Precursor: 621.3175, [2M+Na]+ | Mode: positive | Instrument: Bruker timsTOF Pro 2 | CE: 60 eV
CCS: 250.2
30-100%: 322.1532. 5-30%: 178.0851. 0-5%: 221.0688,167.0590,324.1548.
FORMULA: C17H21N3O2
SMILES: c12cccnc1c(NC(=O)CCNC(=O)C(C)(C)C)ccc2
